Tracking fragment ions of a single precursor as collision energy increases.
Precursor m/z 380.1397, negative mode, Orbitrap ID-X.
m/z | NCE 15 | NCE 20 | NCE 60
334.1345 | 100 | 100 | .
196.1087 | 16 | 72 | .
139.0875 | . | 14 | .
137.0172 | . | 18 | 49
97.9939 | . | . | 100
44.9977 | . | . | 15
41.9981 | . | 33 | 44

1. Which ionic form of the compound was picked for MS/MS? [M+HCOO]-
2. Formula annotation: C15H21N5O2S
3. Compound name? 3-methyl-N-{1-[(methylcarbamoyl)methyl]piperidin-4-yl}imidazo[2,1-b][1,3]thiazole-2-carboxamide
4. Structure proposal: c1cn2c(C)c(C(=O)NC3CCN(CC(=O)NC)CC3)sc2n1
